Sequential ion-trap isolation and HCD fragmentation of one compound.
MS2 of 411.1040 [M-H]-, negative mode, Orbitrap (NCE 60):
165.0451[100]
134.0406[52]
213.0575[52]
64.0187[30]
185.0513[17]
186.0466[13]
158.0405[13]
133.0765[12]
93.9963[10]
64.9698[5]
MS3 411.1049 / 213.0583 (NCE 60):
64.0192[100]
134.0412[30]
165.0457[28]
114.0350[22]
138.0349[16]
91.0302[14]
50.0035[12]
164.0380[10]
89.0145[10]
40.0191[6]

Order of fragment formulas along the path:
C19H16FN6O2S-, minus C8H10N2O2S gives C11H6FN4-
Formula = C19H17FN6O2S
Smiles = CNS(=O)(=O)c1ccc(CNc2ccc3nnc(-c4ccccc4F)n3n2)cc1
